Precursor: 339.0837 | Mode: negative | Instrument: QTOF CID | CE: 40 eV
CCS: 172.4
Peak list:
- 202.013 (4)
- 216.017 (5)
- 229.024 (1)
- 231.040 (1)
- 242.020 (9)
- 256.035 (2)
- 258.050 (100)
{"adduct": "[M-H]-", "candidate_formulas": "C16H13FN6S (+1.0 ppm), C9H18FN6O3PS (+7.9 ppm), C18H16N2O3S (+8.3 ppm), C9H14F2N6O6 (-9.7 ppm); 95 CHNOPSFCl formulas within 10 ppm", "formula": "C16H13FN6S", "fragments": "258.050 C13H9FN3S-; 242.020 C12H5FN3S-", "groups": "benzene ring; thiophene; pyrimidine; aryl fluoride", "smiles": "CN(Cc1nnc[nH]1)c1ncnc2scc(-c3ccc(F)cc3)c12"}
